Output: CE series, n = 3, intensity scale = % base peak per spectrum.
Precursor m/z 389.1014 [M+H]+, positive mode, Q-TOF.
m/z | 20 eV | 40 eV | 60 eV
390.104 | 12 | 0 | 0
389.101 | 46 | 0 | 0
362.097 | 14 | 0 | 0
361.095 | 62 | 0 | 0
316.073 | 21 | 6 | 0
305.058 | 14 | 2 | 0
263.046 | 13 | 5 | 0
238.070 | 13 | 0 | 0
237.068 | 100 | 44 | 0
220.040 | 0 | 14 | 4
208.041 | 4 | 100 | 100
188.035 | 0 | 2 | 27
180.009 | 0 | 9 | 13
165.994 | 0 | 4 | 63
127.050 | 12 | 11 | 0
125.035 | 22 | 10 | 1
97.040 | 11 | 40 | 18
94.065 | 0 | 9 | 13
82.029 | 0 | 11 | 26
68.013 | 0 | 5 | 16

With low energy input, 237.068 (C9H12F3N2S+) is the prominent product ion; with high energy input, 208.041 (C8H9F3NS+) is.
{"fragments": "263.046 C10H10F3N2OS+; 237.068 C9H12F3N2S+; 220.040 C9H9F3NS+; 208.041 C8H9F3NS+; 180.009 C6H5F3NS+; 165.994 C5H3F3NS+; 94.065 C6H8N+; 82.029 C4H4NO+", "formula": "C14H15F3N6O2S", "smiles": "NC(=O)Cn1cc(C(=O)N2CCCC(c3nc(C(F)(F)F)cs3)C2)nn1"}
